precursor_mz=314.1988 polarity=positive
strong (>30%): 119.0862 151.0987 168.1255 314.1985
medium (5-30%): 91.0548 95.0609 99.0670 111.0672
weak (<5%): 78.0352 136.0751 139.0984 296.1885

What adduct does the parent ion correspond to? [M+H]+
Formulas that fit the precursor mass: C9H25ClFN9 (+3.1 ppm), C17H23N5O (+4.0 ppm), C13H29ClFN3O2 (-5.5 ppm), C17H31NS2 (+5.5 ppm), C16H27NO5 (+8.3 ppm); 15 CHNOPSFCl formulas within 10 ppm
Identify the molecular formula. C17H23N5O
What's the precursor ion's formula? C17H24N5O+
Determine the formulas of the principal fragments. 168.1255 C7H14N5+; 151.0987 C7H11N4+; 139.0984 C6H11N4+; 119.0862 C9H11+; 111.0672 C4H7N4+; 99.0670 C3H7N4+; 91.0548 C7H7+; 78.0352 C5H4N+
From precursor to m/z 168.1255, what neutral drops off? C10H10O
Structure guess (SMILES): Cc1ccc(CC(=O)N2CCCC2c2nc(N)n(C)n2)cc1C
Identify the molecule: 1-[2-(5-amino-1-methyl-1H-1,2,4-triazol-3-yl)pyrrolidin-1-yl]-2-(3,4-dimethylphenyl)ethan-1-one
MS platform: Bruker timsTOF Pro 2
Collision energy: 20/40/60 eV combined
CCS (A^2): 180.6
